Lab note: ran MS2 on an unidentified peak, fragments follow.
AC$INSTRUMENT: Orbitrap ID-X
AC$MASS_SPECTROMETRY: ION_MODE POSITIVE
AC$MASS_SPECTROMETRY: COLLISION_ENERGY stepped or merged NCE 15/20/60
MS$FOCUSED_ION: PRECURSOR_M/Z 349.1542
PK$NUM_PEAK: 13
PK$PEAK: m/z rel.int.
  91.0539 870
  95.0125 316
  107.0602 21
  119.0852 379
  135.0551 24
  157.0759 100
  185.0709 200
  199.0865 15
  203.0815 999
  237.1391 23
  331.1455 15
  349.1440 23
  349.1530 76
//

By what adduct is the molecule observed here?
[M+H]+
What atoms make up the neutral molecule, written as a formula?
C21H20N2O3
Does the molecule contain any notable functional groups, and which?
amide; benzene ring; furan
Write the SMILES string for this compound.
CCC(C(=O)Nc1ccccc1NC(=O)c1ccco1)c1ccccc1
